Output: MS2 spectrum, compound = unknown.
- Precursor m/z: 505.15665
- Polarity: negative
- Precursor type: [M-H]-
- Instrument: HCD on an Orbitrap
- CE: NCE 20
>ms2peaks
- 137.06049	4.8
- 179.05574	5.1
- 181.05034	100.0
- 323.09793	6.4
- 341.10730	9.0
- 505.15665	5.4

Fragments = 341.10730 C12H21O11-, 323.09793 C12H19O10-, 181.05034 C9H9O4-
Formula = C21H30O14
Class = Organooxygen compounds / Carbohydrates and carbohydrate conjugates
Smiles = COc1cc(O)cc(C)c1C(=O)OC1C(CO)OC(OC2C(O)C(O)C(O)C(O)C2O)C(O)C1O
